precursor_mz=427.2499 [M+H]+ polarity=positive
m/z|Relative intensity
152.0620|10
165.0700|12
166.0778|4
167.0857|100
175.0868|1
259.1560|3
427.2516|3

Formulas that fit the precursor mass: C24H39FOS2 (0.0 ppm), C27H30N4O (+1.6 ppm), C17H31FN10S (-2.7 ppm); 37 CHNOPSFCl formulas within 5 ppm
Elemental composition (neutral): C27H30N4O
Can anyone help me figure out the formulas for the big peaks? 167.0857 C13H11+, 166.0778 C13H10+, 165.0700 C13H9+
functional_groups: tertiary amine; benzene ring; piperazine; imidazole
What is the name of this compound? oxatomide
What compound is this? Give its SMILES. O=c1[nH]c2ccccc2n1CCCN1CCN(C(c2ccccc2)c2ccccc2)CC1
Instrument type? Orbitrap ID-X
CE: merged NCE 20/30/60
